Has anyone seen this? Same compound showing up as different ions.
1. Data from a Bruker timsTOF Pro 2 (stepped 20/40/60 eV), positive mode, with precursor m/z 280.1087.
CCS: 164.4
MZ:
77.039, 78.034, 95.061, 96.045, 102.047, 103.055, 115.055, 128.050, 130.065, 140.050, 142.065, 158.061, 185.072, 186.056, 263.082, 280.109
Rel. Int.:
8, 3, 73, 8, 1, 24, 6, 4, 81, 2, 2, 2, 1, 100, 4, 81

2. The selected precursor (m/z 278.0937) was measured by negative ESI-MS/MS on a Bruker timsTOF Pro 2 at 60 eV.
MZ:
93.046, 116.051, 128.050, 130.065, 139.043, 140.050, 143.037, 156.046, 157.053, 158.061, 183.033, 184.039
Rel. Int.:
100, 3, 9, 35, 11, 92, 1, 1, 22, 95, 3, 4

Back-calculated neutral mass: 279.1014 from 280.1087 as [M+H]+; 279.1010 from 278.0937 as [M-H]-.
- Which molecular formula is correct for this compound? C16H13N3O2
- Top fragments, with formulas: from the [M-H]- precursor, 158.061 C10H8NO-; 157.053 C10H7NO-; 140.050 C10H6N-; 130.065 C9H8N-; 93.046 C5H5N2-
- Predicted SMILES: Cc1c(C(=O)Nc2ccncc2)c(O)nc2ccccc12
